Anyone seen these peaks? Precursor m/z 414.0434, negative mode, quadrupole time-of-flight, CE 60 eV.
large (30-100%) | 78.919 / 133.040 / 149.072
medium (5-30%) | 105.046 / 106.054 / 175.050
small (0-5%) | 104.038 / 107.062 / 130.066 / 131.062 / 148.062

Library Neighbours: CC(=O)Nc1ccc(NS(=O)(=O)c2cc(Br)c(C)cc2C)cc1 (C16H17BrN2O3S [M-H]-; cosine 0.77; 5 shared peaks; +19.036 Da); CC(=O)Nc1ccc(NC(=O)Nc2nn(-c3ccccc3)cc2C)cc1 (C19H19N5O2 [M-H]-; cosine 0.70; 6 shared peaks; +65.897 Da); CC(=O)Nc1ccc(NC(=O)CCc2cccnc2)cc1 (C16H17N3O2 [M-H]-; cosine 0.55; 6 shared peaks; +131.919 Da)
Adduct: [M-H]-
Formula: C19H18BrN3O3
Precursor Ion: C19H17BrN3O3-
Fragments: 149.072 C8H9N2O-; 133.040 C7H5N2O-; 78.919 Br-
Rdbe: 12
Groups: amide; benzene ring; aryl bromide
Smiles: CC(=O)Nc1ccc(NC(=O)C(=O)N2CCc3cc(Br)ccc3C2)cc1
